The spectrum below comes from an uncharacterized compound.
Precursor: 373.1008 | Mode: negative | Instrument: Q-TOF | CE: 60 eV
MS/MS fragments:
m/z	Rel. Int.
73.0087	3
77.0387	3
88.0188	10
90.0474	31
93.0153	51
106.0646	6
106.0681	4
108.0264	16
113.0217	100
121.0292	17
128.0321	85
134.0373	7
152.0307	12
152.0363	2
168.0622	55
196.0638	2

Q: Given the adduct [M-H]-, what is the neutral mass? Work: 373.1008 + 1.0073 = 374.1081 Da.
Taking C19H16F2N2O4 from the 136 candidates at 10 ppm (+0.7 ppm error, RDBE 12).
Fragment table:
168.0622 C9H8F2N-, loss of C10H7NO4
152.0307 C8H4F2N-, loss of C11H11NO4
134.0373 C8H6O2-, loss of C11H9F2N2O2
128.0321 C6H4F2N-, loss of C13H11NO4
121.0292 C7H5O2-, loss of C12H10F2N2O2
113.0217 C6H3F2-, loss of C13H12N2O4
106.0646 C7H8N-, loss of C12H7F2NO4
90.0474 C7H6-, loss of C12H9F2N2O4
88.0188 C6H2N-, loss of C13H13F2NO4
Note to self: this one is c1(CNC(=O)C2CCN(c3cc(F)cc(F)c3)C2=O)ccc(C(=O)O)cc1, C19H16F2N2O4.
